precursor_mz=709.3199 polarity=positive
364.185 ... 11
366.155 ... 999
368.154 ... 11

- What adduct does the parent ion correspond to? [2M+Na]+
- exact_mass_neutral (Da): 343.1644
- Molecular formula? C17H21N5O3
- Which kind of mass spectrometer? Bruker timsTOF Pro 2
- Which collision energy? 40 eV
- Collision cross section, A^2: 279.0
